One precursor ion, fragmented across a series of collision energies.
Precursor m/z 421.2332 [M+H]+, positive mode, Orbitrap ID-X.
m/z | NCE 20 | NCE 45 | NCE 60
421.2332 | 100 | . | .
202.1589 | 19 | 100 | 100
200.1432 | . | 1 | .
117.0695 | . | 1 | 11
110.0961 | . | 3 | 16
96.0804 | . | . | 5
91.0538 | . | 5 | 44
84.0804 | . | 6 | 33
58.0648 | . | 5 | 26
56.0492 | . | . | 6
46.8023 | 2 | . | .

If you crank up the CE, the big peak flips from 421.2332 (C23H29N6O2+) to 202.1589 (C14H20N+).
MS2 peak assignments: 202.1589 C14H20N+, 117.0695 C9H9+, 110.0961 C7H12N+, 91.0538 C7H7+, 84.0804 C5H10N+, 58.0648 C3H8N+
Formula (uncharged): C23H28N6O2
Propose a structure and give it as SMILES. Cc1cn2c3c(=O)[nH]c(=O)n(C)c3nc2n1CCN1CCC(Cc2ccccc2)CC1
